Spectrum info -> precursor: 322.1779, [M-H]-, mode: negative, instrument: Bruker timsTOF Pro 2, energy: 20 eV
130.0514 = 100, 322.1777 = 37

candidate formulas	C16H31ClFNS (+0.6 ppm), C16H25N3O4 (+2.1 ppm), C11H23F2N7O2 (-9.1 ppm); 23 CHNOPSFCl formulas within 10 ppm
formula	C16H25N3O4
fragments	130.0514 C5H8NO3-
groups	carboxylic acid, amide, morpholine, pyrazole
smiles	Cc1nn(CC(C)C)c(C)c1CC(=O)N1CCOC(C(=O)O)C1
